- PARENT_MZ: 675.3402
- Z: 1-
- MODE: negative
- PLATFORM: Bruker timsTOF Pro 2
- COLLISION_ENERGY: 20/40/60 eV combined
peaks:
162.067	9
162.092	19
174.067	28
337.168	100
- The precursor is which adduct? [2M-H]-
- Determine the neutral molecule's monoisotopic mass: 338.1743
- Which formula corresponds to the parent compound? C19H22N4O2
- Which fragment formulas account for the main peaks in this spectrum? 337.168 C19H21N4O2-; 174.067 C9H8N3O-; 162.092 C10H12NO-; 162.067 C8H8N3O-
- Calc. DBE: 11
- Key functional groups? amide, benzene ring, pyrazole, pyrimidine
- What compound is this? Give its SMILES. Cc1nc2cc(=O)[nH]n2c(C)c1CNC(=O)C(C)Cc1ccccc1
